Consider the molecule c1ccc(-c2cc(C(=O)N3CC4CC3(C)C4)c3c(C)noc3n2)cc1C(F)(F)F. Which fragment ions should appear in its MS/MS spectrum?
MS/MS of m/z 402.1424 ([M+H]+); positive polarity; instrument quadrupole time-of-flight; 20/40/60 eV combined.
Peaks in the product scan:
LOW:
243.037 250.055 307.071 [C15H10F3N2O2+] 331.083
MID:
79.055 [C6H7+] 81.071 [C6H9+] 220.038 277.060 [C14H8F3N2O+] 291.039 [C14H6F3N2O2+] 305.056 334.082 [C16H11F3N3O2+] 346.082 [C17H11F3N3O2+] 359.100 [C19H14F3N2O2+] 371.102 [C20H14F3N2O2+]
HIGH:
322.081 [C15H11F3N3O2+] 402.143 [C21H19F3N3O2+]
CCS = 194.3
